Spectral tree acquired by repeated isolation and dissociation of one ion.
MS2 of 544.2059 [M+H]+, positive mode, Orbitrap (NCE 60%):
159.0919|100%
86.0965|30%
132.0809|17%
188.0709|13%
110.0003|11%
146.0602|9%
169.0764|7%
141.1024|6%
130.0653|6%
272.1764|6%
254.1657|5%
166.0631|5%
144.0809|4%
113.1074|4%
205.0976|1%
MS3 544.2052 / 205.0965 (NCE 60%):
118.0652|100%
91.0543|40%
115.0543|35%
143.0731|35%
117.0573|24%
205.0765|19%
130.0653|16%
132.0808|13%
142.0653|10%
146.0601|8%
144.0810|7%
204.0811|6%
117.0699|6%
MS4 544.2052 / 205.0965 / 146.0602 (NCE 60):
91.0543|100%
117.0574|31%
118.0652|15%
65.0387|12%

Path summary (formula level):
C23H35N3O10P+, minus C12H22NO8P gives C11H13N2O2+, minus C2H5NO gives C9H8NO+
{"formula": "C23H34N3O10P", "np_class": "Amino acids and Peptides > Small peptides > Dipeptides", "smiles": "CC(C)CC(NP(=O)(O)OC1OC(C)C(O)C(O)C1O)C(=O)NC(Cc1c[nH]c2ccccc12)C(=O)O", "name": "phosphoramidon", "reported_from": "Streptomyces tanashiensis, Streptomyces mozunensis"}
